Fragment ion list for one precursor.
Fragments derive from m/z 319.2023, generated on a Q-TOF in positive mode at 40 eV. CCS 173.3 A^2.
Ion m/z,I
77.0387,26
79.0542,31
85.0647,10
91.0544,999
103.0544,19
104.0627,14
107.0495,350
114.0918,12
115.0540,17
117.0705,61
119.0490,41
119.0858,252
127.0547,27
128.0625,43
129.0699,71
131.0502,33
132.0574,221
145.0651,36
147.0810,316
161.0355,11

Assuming [M+H]+, subtracting the adduct gives 319.2023 - 1.0073 = 318.1950 Da for the neutral.
With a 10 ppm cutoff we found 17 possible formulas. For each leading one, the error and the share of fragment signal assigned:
C18H26N2O3 +2.1 ppm, 96%
C11H23FN8O2 +7.0 ppm, 79%
C13H24F2N6O -9.2 ppm, 81%
With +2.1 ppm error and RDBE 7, C18H26N2O3 fits the fragments better than the alternatives.
Explaining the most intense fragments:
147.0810 C10H11O+, loss of C8H16N2O2
132.0574 C9H8O+, loss of C9H19N2O2
129.0699 C10H9+, loss of C8H18N2O3
128.0625 C10H8+, loss of C8H19N2O3
119.0858 C9H11+, loss of C9H16N2O3
119.0490 C8H7O+, loss of C10H20N2O2
117.0705 C9H9+, loss of C9H18N2O3
107.0495 C7H7O+, loss of C11H20N2O2
91.0544 C7H7+, loss of C11H20N2O3; benzyl/tropylium
Everything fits CNC(=O)C1(COC)CCCN1Cc1ccccc1OC1CC1, a C18H26N2O3 molecule.
